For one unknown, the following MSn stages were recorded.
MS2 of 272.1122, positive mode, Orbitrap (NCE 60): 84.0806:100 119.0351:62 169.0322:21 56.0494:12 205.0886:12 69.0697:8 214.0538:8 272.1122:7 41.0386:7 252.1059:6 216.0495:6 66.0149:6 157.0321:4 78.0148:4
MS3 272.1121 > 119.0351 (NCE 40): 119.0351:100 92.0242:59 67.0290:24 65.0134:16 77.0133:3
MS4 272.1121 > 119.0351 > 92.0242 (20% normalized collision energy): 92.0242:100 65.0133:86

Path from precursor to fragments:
C11H13F3N5+ -(C6H10F3N)-> C5H3N4+ -(CHN)-> C4H2N3+
ADDUCT: [M+H]+
FORMULA: C11H12F3N5
SMILES: FC(F)(F)c1nc(N2CCCCC2)c2[nH]cnc2n1
